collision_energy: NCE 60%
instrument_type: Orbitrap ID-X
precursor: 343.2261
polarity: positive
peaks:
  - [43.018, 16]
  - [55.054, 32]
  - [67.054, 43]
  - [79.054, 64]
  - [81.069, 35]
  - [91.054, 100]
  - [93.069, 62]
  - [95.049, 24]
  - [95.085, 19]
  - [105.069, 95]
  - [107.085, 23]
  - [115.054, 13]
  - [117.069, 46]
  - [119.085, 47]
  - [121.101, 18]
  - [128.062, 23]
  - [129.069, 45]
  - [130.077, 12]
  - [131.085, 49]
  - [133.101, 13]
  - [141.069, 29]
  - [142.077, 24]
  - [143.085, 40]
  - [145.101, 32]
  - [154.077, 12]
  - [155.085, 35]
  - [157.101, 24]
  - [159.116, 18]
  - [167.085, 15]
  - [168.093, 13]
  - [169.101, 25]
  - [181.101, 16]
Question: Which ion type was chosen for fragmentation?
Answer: [M+H-H2O]+
Question: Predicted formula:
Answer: C22H32O4
Question: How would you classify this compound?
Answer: Lipids and lipid-like molecules > Fatty Acyls > Eicosanoids
Question: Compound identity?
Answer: Iloprost
Question: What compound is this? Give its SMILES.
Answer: OC(C=CC1C(O)CC2CC(=CCCCC(=O)O)CC21)C(C)CC#CC
